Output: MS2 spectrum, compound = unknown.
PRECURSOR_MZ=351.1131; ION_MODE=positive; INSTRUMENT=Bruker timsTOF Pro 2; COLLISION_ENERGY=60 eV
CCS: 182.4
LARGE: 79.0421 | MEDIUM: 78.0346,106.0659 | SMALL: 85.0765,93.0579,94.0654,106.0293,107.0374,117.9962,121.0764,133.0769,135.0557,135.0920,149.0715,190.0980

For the [M+H]+ case the neutral comes to 351.1131 - 1.0073 = 350.1058 Da.
Of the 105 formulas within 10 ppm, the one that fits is C15H18N4O4S (+2.7 ppm, RDBE 9).
Diagnostic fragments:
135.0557 C7H7N2O+, loss of C8H12N2O3S
106.0293 C6H4NO+, loss of C9H15N3O3S
85.0765 C4H9N2+, loss of C11H10N2O4S
79.0421 C5H5N+, loss of C10H14N3O4S
78.0346 C5H4N+, loss of C10H15N3O4S
Interpreted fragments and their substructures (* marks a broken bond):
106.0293 *C(=O)c1ccncc1
85.0765 *N1CCN(*)CC1
79.0421 *c1ccncc1
78.0346 *c1ccncc1
In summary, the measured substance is Cc1noc(C)c1S(=O)(=O)N1CCN(C(=O)c2ccncc2)CC1, of composition C15H18N4O4S.
